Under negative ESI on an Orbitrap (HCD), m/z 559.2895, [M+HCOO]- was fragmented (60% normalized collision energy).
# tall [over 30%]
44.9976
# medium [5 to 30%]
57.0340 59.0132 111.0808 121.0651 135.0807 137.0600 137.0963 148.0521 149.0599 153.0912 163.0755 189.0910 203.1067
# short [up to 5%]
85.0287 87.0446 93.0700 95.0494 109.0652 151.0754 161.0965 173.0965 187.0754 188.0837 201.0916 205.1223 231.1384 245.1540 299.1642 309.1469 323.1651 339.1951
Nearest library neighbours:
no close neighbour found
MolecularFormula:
C30H42O7
Exercise: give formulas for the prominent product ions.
203.1067 C13H15O2-, 163.0755 C10H11O2-, 137.0963 C9H13O-, 137.0600 C8H9O2-, 121.0651 C8H9O-
Which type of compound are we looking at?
Lipids and lipid-like molecules > Steroids and steroid derivatives
Pathway/superclass/class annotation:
Terpenoids / Triterpenoids
Deduced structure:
C1(O)CC2(C)C3CC=C4C(C=C(O)C(=O)C4(C)C)C3(C)C(=O)CC2(C)C1C(C)(O)C(=O)C=CC(C)(C)O
What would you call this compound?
Cucurbitacin I
Dominant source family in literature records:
Cucurbitaceae
